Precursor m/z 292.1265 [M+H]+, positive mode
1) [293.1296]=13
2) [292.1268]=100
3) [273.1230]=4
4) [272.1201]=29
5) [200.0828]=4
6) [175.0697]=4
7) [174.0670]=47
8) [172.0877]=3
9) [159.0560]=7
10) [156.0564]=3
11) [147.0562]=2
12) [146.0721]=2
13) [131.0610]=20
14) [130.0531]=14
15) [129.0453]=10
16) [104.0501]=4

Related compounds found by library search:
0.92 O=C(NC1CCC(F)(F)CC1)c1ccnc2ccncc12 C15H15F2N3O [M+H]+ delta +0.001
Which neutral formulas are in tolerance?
C17H19ClFN (+0.7 ppm), C13H20F2NO2P (-2.6 ppm), C15H15F2N3O (+3.1 ppm), C10H15F6N3 (+7.6 ppm); 24 CHNOPSFCl formulas within 10 ppm
What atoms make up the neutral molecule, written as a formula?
C15H15F2N3O
What's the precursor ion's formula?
C15H16F2N3O+
Write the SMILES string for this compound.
O=C(NC1CCC(F)(F)CC1)c1cnc2cnccc2c1
Proposed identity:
N-(4,4-difluorocyclohexyl)-1,7-naphthyridine-3-carboxamide
Which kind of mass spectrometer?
Bruker timsTOF Pro 2
Energy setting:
20/40/60 eV combined
Collision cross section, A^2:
176.5
